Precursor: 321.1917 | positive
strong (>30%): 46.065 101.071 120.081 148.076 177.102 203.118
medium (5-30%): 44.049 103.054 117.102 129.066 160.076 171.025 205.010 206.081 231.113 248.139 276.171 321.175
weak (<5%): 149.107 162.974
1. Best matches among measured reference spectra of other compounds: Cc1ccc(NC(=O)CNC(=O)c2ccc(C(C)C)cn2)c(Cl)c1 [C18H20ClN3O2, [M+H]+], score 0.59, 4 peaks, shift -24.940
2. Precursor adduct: [M+H]+
3. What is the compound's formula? C16H24N4O3
4. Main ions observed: 231.113 C13H15N2O2+, 203.118 C12H15N2O+, 177.102 C10H13N2O+, 148.076 C9H10NO+, 120.081 C8H10N+, 117.102 C5H13N2O+, 101.071 C4H9N2O+, 46.065 C2H8N+
5. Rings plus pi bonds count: 7
6. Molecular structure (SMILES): CC(NC(=O)CNC(C)(C(N)=O)c1ccccc1)C(=O)N(C)C
7. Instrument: Orbitrap ID-X
8. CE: NCE 30
